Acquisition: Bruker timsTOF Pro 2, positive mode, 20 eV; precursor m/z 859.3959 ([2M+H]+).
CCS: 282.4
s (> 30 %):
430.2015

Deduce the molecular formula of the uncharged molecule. C22H28ClN5O2
Rings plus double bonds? 11
